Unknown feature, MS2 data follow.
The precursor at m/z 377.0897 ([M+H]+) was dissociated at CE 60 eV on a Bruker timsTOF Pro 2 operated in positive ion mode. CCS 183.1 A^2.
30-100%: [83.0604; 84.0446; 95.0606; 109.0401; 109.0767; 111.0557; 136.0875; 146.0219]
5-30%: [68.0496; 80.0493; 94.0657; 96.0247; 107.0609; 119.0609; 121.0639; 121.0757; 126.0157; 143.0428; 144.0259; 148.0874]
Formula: C14H15F3N4O3S
Smiles: c1(C(F)(F)F)ccc(S(=O)(=O)NC2CCOC2c2cnn(C)c2)cn1
Name: N-[(2R,3S)-2-(1-methyl-1H-pyrazol-4-yl)oxolan-3-yl]-6-(trifluoromethyl)pyridine-3-sulfonamide
